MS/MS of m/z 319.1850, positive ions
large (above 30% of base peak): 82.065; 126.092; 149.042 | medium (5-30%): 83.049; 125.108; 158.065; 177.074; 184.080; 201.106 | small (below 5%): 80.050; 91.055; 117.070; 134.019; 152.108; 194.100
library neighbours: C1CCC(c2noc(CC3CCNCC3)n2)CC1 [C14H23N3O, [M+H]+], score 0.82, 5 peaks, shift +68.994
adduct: [M+H]+
neutral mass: 318.1766
formula: C18H26N2OS
groups: amide, secondary amine, thioether, benzene ring, piperidine
smiles: CC1SCCN(C(=O)CC2CCNCC2)C1c1ccccc1
instrument: Bruker timsTOF Pro 2
collision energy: 40 eV
ccs: 179.0
